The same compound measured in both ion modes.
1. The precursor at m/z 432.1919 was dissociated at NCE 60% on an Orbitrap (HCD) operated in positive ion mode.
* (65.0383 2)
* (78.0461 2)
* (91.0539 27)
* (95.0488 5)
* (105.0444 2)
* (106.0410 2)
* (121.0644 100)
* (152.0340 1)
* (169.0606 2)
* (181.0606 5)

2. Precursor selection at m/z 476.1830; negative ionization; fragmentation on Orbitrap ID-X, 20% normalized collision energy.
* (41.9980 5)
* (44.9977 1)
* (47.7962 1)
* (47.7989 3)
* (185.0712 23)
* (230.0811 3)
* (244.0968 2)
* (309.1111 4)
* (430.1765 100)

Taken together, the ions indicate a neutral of 431.1846 from 432.1919 as [M+H]+, 431.1848 from 476.1830 as [M+HCOO]-.
- Which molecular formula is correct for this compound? C25H25N3O4
- Which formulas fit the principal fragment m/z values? from the [M+HCOO]- precursor, 430.1765 C25H24N3O4-; 185.0712 C11H9N2O-; 41.9980 CNO-
- Predicted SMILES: c1cccc2[nH]cc(CCNC(=O)c3cc(=O)c(OCc4cccc(OC)c4)cn3C)c12
